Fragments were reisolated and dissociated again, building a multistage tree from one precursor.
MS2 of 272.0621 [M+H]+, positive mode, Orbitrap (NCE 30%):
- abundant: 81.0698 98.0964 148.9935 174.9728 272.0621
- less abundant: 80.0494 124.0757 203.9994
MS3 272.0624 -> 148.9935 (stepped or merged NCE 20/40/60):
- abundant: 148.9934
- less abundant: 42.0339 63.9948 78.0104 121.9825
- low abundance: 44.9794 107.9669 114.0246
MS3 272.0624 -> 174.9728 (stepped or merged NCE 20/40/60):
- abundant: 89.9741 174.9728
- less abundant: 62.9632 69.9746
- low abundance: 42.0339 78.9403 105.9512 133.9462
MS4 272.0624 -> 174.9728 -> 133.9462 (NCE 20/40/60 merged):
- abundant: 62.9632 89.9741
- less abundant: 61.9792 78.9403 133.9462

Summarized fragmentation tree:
C11H15ClN3OS+ -(C7H9NO)-> C4H6ClN2S+
C11H15ClN3OS+ -(C6H11N)-> C5H4ClN2OS+ -(C2H3N)-> C3HClNOS+
{"formula": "C11H14ClN3OS", "smiles": "N(C(=O)N1CC2CCCC21)c1snc(C)c1Cl", "name": "N-(4-chloro-3-methyl-1,2-thiazol-5-yl)-6-azabicyclo[3.2.0]heptane-6-carboxamide"}
